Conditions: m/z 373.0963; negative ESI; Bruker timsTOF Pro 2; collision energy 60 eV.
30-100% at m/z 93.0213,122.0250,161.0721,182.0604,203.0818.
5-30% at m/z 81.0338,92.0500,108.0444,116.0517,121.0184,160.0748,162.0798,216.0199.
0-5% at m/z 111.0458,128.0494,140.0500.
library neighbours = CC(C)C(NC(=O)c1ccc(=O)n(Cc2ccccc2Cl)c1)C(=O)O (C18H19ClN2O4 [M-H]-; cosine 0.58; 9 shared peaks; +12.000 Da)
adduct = [M-H]-
formula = C19H19ClN2O4
groups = carboxylic acid; amide; benzene ring; pyridine; aryl chloride
name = 1-{1-[(2-chlorophenyl)methyl]-6-oxo-1,6-dihydropyridine-3-amido}cyclopentane-1-carboxylic acid
smiles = c1ccc(Cn2cc(C(=O)NC3(C(=O)O)CCCC3)ccc2=O)c(Cl)c1
